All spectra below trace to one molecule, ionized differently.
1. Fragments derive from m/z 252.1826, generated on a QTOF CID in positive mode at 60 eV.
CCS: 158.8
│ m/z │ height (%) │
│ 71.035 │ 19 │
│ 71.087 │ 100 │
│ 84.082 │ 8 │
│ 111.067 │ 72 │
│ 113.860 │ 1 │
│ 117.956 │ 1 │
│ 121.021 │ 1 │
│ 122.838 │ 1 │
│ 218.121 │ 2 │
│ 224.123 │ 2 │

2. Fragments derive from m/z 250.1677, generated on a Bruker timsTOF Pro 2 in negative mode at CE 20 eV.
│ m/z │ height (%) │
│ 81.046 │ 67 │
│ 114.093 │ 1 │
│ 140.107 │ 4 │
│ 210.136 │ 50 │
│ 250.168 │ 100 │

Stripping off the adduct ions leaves 251.1753 from 252.1826 as [M+H]+; 251.1750 from 250.1677 as [M-H]-.
FORMULA	C12H21N5O
FRAGMENTS	from the [M+H]+ precursor, 111.067 C4H7N4+; 84.082 C5H10N+; 71.087 C5H11+; 71.035 CH3N4+
SMILES	C(=O)(NC(C)c1nnnn1C1CC1)C(CC)CC
